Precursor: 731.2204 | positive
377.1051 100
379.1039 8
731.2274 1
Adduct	[2M+Na]+
Formula	C18H18N4O2S
Instrument	Bruker timsTOF Pro 2
Collision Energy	20 eV
Ccs	258.4
